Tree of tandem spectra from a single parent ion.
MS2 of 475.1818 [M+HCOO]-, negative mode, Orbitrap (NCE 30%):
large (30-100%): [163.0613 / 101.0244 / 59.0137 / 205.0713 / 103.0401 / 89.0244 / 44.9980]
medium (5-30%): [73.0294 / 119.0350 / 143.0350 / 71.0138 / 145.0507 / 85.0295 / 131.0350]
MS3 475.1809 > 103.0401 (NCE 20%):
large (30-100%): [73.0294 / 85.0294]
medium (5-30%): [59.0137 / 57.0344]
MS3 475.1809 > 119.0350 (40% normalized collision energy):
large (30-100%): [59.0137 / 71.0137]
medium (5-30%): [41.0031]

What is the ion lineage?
C21H31O12- -(C17H24O9)-> C4H7O3-
C21H31O12- -(C17H24O8)-> C4H7O4-
1. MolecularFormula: C20H30O10
2. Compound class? Organooxygen compounds / Carbohydrates and carbohydrate conjugates
3. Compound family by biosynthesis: Shikimates and Phenylpropanoids / Phenylethanoids (C6-C2) / Phenylethanoids
4. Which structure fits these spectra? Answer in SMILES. CC1OC(OCC2OC(OCCc3ccccc3)C(O)C(O)C2O)C(O)C(O)C1O
5. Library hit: 2-Phenylethyl D-rutinoside
6. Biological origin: Atractylodes lancea, Atractylodes japonica
